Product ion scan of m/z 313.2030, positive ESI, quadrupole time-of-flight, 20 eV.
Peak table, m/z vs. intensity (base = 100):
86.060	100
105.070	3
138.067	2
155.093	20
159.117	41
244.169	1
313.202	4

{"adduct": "[M+H]+", "neutral_mass": "312.1950", "precursor_ion": "C18H25N4O+", "fragments": "159.117 C12H15+, 155.093 C6H11N4O+, 105.070 C8H9+, 86.060 C4H8NO+", "formula": "C18H24N4O", "rdbe": "9", "groups": "amide; benzene ring", "smiles": "Cc1cccc(C2(NC(=O)CCCn3cncn3)CCCC2)c1"}
